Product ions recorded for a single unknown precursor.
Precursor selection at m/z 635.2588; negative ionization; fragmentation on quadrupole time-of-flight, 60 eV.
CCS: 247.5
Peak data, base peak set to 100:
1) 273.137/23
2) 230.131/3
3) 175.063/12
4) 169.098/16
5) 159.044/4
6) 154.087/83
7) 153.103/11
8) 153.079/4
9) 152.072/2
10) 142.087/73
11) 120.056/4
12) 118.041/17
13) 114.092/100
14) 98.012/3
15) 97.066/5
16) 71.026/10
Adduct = [2M-H]-
Formula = C15H18N4O4
Smiles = C(C(=O)O)(C(=O)NCc1nc(-c2ccncc2)no1)C(C)(C)C
Name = 3,3-dimethyl-2-({[3-(pyridin-4-yl)-1,2,4-oxadiazol-5-yl]methyl}carbamoyl)butanoic acid
